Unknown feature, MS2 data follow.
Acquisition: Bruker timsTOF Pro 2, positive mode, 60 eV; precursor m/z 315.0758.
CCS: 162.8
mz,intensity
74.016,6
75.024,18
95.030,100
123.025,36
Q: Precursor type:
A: [M+H]+
Q: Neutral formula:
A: C14H10F4N2O2
Q: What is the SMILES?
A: c1cc(NC(=O)c2ccc(F)cc2)c(=O)n(CC(F)(F)F)c1
